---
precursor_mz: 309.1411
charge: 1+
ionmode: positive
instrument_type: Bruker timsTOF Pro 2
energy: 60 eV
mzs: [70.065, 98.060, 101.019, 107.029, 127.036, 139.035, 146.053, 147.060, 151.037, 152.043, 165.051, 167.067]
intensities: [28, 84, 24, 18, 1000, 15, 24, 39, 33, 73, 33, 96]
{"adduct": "[M+H]+", "formula": "C16H18F2N2O2", "smiles": "O=C1CCCC(C(=O)NC2CCCc3c(F)cc(F)cc32)N1", "name": "(2R)-N-[(1R)-5,7-difluoro-1,2,3,4-tetrahydronaphthalen-1-yl]-6-oxopiperidine-2-carboxamide"}
